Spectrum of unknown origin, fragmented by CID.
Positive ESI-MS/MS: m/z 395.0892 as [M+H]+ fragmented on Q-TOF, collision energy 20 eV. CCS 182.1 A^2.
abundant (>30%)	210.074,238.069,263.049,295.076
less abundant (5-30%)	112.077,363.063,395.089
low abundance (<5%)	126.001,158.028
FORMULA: C15H17F3N2O5S
NAME: 2,2,2-trifluoroethyl 4-{[2-(methoxycarbonyl)thiophen-3-yl]carbamoyl}piperidine-1-carboxylate
SMILES: COC(=O)c1sccc1NC(=O)C1CCN(C(=O)OCC(F)(F)F)CC1
